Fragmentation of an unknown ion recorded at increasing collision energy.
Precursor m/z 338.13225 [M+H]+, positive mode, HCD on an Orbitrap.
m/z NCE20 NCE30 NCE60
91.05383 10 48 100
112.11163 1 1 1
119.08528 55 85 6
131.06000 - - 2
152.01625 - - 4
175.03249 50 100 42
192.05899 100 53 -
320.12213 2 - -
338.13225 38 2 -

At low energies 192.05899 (C9H10N3S+) dominates the spectrum; 91.05383 (C7H7+) does so at high energies.
Q: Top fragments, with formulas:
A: 192.05899 C9H10N3S+, 175.03249 C9H7N2S+, 119.08528 C9H11+, 91.05383 C7H7+
Q: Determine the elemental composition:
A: C19H19N3OS
Q: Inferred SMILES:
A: c1ccc(-c2nccnc2CNC(=O)C(CC)c2ccccc2)s1
